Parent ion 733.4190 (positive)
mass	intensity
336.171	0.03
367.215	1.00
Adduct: [2M+H]+
Formula: C21H26N4O2
Precursor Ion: C42H53N8O4+
Smiles: CNC(=O)c1ccc(CNC(=O)c2ccc(N3CCC(C)CC3)nc2)cc1
Instrument: Bruker timsTOF Pro 2
Collision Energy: 40 eV
Ccs: 268.7
